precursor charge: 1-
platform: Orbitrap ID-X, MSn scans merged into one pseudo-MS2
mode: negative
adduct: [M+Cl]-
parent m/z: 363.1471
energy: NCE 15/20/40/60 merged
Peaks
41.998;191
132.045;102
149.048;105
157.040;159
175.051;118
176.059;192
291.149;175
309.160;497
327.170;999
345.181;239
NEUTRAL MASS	328.1787
PRECURSOR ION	C19H24ClN2O3-
FRAGMENTS	327.170 C19H23N2O3-, 309.160 C19H21N2O2-, 176.059 C9H8N2O2-, 175.051 C9H7N2O2-, 157.040 C9H5N2O-, 132.045 C8H6NO-, 41.998 CNO-
NEUTRAL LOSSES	ClH (hydrogen chloride) to 327.170
DIAGNOSTIC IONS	41.998 = cyanate
FORMULA	C19H24N2O3
RDBE	9
CLASS	Benzene and substituted derivatives / Benzoic acids and derivatives
GROUPS	amide; phenol; alcohol; secondary amine; benzene ring
SMILES	CC(CCc1ccccc1)NCC(O)c1ccc(O)c(C(N)=O)c1
NAME	labetalol
